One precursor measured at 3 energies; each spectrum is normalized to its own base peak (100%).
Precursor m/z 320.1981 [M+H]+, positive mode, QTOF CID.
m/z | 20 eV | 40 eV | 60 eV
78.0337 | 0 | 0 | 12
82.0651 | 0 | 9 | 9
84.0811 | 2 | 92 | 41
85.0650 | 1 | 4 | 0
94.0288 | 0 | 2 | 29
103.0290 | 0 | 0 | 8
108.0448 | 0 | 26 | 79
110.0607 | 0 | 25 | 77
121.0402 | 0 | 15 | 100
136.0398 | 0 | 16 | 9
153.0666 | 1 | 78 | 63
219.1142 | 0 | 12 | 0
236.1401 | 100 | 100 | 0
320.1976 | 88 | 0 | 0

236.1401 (C12H18N3O2+) rules the low-energy spectrum, and 121.0402 (C6H5N2O+) rules the high-energy one.
FRAGMENTS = 236.1401 C12H18N3O2+; 219.1142 C12H15N2O2+; 153.0666 C7H9N2O2+; 136.0398 C7H6NO2+; 121.0402 C6H5N2O+; 110.0607 C6H8NO+; 108.0448 C6H6NO+; 94.0288 C5H4NO+
FORMULA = C17H25N3O3
SMILES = CC(C)CC(=O)N1CCC(NC(=O)c2cccc(=O)n2C)CC1
NAME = 1-methyl-N-[1-(3-methylbutanoyl)piperidin-4-yl]-6-oxo-1,6-dihydropyridine-2-carboxamide
